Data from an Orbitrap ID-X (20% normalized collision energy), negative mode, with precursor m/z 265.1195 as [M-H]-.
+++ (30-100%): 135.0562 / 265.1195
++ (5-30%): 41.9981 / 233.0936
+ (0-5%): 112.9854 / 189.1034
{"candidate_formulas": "C13H18N2O4 (+0.4 ppm), C8H19ClN6O2 (+3.7 ppm), C10H19FN2O5 (-3.8 ppm); 7 CHNOPSFCl formulas within 5 ppm", "formula": "C13H18N2O4", "fragments": "233.0936 C12H13N2O3-; 135.0562 C7H7N2O-; 41.9981 CNO-", "smiles": "COCC(C)(CC(=O)O)NC(=O)c1cccc(C)n1"}
